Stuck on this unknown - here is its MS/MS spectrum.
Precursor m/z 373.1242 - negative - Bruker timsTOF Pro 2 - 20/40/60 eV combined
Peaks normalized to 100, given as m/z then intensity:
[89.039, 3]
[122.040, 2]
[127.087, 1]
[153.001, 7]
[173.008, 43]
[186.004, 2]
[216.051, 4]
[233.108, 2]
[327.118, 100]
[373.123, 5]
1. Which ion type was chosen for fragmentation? [M+HCOO]-
2. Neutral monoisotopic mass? 328.1257
3. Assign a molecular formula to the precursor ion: C16H22FN2O5S-
4. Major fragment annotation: 327.118 C15H20FN2O3S-, 216.051 C9H11FNO2S-, 173.008 C7H6FO2S-, 153.001 C7H5O2S-
5. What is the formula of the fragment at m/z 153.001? C7H5O2S-
6. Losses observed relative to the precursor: CH2O2 (formic acid from the adduct) to 327.118
7. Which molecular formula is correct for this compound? C15H21FN2O3S
8. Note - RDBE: 6
9. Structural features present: urea; benzene ring; aryl fluoride
10. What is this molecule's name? 3-(cyclobutylmethyl)-1-[1-(3-fluoro-4-methanesulfonylphenyl)ethyl]urea
11. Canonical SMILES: CC(NC(=O)NCC1CCC1)c1ccc(S(C)(=O)=O)c(F)c1
